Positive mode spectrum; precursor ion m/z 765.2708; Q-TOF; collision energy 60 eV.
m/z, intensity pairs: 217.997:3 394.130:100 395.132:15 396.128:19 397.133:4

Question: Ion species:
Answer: [2M+Na]+
Question: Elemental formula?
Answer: C20H22ClN3O2
